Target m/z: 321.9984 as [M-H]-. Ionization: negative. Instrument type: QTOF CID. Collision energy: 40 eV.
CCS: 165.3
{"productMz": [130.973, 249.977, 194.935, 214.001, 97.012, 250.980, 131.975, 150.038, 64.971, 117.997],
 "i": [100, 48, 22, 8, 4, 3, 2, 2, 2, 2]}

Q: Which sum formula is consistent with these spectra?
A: C11H14ClNO4S2
Q: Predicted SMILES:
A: Cc1cc(S(=O)(=O)N(CCC(=O)O)C2CC2)sc1Cl
